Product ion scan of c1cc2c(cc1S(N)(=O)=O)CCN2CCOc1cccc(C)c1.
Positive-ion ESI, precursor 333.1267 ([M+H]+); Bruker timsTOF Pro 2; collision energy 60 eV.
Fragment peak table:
mass = 144.0820, 145.0892, 130.0662, 117.0620, 132.0819, 103.0549, 91.0547, 115.0551, 143.0740, 77.0393, 134.0612, 129.0576, 209.0379, 127.0546
Relative intensity = 100.0, 55.2, 47.9, 22.1, 12.3, 7.8, 6.5, 6.3, 6.1, 4.1, 3.1, 2.9, 2.9, 2.4
annotation = C10H10N+, C10H11N+, C9H8N+, -, C9H10N+, C8H7+, C7H7+, C9H7+, C10H9N+, C6H5+, C8H8NO+, C9H7N+, C9H9N2O2S+, C10H7+
CCS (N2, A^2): 186.9
